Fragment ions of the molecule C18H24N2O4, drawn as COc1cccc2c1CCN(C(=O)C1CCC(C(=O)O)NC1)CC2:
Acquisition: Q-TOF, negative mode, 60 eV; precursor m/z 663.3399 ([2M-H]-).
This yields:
331.167 999
147.081 221
287.177 128
314.140 105
110.061 94
144.082 57
232.134 54
255.150 50
271.146 39
299.140 36
270.150 32
203.108 30
83.050 28
218.118 20
127.087 20
CCS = 255.4
